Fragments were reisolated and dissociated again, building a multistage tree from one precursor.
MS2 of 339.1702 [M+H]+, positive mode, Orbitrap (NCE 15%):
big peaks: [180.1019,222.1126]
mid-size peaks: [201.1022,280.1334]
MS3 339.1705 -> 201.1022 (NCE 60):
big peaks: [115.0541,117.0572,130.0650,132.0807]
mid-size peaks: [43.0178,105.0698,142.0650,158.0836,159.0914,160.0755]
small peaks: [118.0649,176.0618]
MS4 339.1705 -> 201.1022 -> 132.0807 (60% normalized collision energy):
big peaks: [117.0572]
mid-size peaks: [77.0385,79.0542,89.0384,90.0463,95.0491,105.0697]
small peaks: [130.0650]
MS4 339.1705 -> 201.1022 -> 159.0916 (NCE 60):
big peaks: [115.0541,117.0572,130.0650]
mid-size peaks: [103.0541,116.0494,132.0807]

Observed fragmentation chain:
C20H23N2O3+ -(C8H10O2)-> C12H13N2O+ -(C3H3NO)-> C9H10N+
C20H23N2O3+ -(C8H10O2)-> C12H13N2O+ -(C2H2O)-> C10H11N2+
1. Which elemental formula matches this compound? C20H22N2O3
2. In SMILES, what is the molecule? c1cccc2c(C(CNC(C)=O)c3cccc(OC)c3OC)c[nH]c12
